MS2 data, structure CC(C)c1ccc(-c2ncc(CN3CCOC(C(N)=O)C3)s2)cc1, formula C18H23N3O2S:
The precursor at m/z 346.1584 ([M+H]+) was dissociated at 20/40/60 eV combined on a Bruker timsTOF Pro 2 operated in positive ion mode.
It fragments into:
strong (>30%): 216.0846 [C13H14NS+]
medium (5-30%): 143.0819 [C6H11N2O2+] 162.0376 [C9H8NS+] 201.0609 [C12H11NS+] 204.0844 [C12H14NS+] 218.0825 346.1583 [C18H24N3O2S+]
weak (<5%): 86.0598 [C4H8NO+] 98.0604 [C5H8NO+] 114.0552 [C5H8NO2+] 188.0537 [C11H10NS+] 200.0527 [C12H10NS+]
Ion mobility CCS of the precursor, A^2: 188.3
